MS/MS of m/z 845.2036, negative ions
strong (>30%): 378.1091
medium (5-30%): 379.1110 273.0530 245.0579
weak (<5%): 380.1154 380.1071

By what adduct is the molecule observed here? [2M-H]-
Molecular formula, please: C22H18FN3O3S
Instrument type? Bruker timsTOF Pro 2
Collision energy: 40 eV
Collision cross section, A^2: 282.8
